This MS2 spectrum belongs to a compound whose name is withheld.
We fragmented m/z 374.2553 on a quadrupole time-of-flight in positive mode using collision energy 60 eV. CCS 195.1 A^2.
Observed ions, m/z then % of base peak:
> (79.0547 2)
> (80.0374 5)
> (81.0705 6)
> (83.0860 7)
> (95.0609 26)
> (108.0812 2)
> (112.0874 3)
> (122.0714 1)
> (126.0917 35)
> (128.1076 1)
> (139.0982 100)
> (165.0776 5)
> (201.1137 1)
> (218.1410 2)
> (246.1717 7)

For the [M+H]+ case the neutral comes to 374.2553 - 1.0073 = 373.2480 Da.
Considering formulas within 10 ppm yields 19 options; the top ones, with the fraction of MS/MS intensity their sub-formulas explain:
C20H31N5O2 +0.7 ppm, 100%
C15H32ClN9 +3.0 ppm, 96%
C18H36N3O3P -3.8 ppm, 100%
C19H36ClN3O2 -4.2 ppm, 100%
C18H30F3N5 +7.2 ppm, 95%
Fragment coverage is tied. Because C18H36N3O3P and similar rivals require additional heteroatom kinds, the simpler C20H31N5O2 is chosen (+0.7 ppm; RDBE 8).
Peak-by-peak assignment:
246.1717 C13H20N5+, loss of C7H12O2
165.0776 C7H9N4O+, loss of C13H23NO
139.0982 C6H11N4+, loss of C14H21NO2
126.0917 C7H12NO+, loss of C13H20N4O
83.0860 C6H11+, loss of C14H21N5O2
81.0705 C6H9+, loss of C14H23N5O2
80.0374 C4H4N2+, loss of C16H28N3O2
Here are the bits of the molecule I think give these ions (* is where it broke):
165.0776 *C(=O)Nc1cc(N(C)C)ncn1
139.0982 *Nc1cc(N(C)C)ncn1
126.0917 *NC(=O)CC1CCCC1
83.0860 *CC1CCCC1
Pretty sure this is N(C)(C)c1cc(NC(=O)C2CCC(NC(=O)CC3CCCC3)CC2)ncn1 - formula checks out as C20H31N5O2.
Remember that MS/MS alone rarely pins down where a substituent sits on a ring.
